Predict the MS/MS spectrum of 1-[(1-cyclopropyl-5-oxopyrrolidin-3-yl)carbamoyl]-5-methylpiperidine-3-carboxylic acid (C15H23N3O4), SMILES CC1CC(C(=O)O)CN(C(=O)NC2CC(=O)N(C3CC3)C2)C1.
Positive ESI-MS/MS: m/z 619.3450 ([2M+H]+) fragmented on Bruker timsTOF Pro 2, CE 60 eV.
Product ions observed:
{"x": [96.081, 98.097, 124.076, 126.092, 141.103, 142.087, 144.102, 169.098, 170.082, 187.108, 310.176], "abundance": [160, 89, 1000, 65, 215, 204, 81, 318, 223, 158, 75]}
